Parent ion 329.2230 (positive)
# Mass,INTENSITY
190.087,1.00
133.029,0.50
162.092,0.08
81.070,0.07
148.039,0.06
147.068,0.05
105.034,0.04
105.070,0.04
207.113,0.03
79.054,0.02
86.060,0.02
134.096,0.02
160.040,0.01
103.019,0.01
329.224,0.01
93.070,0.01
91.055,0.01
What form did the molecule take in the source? [M+H]+
Formula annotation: C20H28N2O2
Suggested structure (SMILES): CCN(C)C(=O)c1cccc(C(=O)N2CCCC2C2CCCC2)c1
Which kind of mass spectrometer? Bruker timsTOF Pro 2
Energy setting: 40 eV
Collision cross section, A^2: 189.0
